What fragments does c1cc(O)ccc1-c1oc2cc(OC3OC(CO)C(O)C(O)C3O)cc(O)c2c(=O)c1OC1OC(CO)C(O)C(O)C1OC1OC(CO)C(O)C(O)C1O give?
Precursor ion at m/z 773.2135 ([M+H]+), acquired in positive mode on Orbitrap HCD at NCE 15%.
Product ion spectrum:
mz,Abund (%),Ion
85.0280,3,C4H5O2+
145.0491,6,C6H9O4+
163.0596,2,C6H11O5+
287.0551,48,C15H11O6+
449.1076,100,C21H21O11+
611.1600,4,C27H31O16+
